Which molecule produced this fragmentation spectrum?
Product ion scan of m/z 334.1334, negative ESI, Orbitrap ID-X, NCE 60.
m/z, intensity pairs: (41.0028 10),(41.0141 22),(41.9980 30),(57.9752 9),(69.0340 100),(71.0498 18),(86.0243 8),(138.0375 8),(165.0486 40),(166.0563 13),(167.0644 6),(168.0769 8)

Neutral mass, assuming [M-H]-: 334.1334 + 1.0073 = 335.1407 Da.
25 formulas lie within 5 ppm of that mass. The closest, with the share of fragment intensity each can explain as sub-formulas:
C13H23FN3O4P -1.0 ppm, 91%
C8H24ClFN7O2P +1.5 ppm, 91%
C14H23ClFN3O3 -1.6 ppm, 93%
C15H21N5O2S -2.7 ppm, 100%
C10H24F2N3O5P -4.4 ppm, 88%
Formula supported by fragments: C15H21N5O2S, -2.7 ppm, RDBE 8.
Consistent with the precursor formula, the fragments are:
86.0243 C3H4NO2-, loss of C12H16N4S
71.0498 C4H7O-, loss of C11H13N5OS
69.0340 C4H5O-, loss of C11H15N5OS
41.9980 CNO-, loss of C14H20N4OS; cyanate
41.0028 C2HO-, loss of C13H19N5OS
So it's C1CN(c2nn3cc(C4CCCC4)nc3s2)CCC1(O)C(N)=O, which fits C15H21N5O2S.
A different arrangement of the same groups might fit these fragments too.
